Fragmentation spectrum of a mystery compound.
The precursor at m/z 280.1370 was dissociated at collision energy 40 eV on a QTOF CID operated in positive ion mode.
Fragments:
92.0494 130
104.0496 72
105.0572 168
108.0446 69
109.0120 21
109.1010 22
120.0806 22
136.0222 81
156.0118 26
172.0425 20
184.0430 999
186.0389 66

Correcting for [M+H-CH3OH]+, the parent compound comes out at 280.1370 + 31.0189 = 311.1559 Da.
There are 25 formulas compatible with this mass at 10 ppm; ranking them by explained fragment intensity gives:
C16H25NO3S +1.4 ppm, 96%
C10H26N5O2PS +4.7 ppm, 91%
C9H22FN7O2S +6.3 ppm, 91%
C14H19F2N5O +0.6 ppm, 90%
C16H22FNO4 +8.5 ppm, 89%
Formula C16H25NO3S matches the most product ion signal (+1.4 ppm, 5 rings plus double bonds).
Fragment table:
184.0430 C8H10NO2S+, loss of C7H12
136.0222 C7H6NS+, loss of C8H16O2
105.0572 C7H7N+, loss of C8H15O2S
104.0496 C7H6N+, loss of C8H16O2S
92.0494 C6H6N+, loss of C9H16O2S
Bond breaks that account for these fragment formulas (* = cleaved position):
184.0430 *CNc1ccccc1S(C)(=O)=O
105.0572 *CNc1ccccc1*
104.0496 *CNc1ccccc1*
92.0494 *Nc1ccccc1*
Compound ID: 2-methanesulfonyl-N-{[1-(2-methoxyethyl)cyclopentyl]methyl}aniline; molecular formula C16H25NO3S; SMILES COCCC1(CNc2ccccc2S(C)(=O)=O)CCCC1
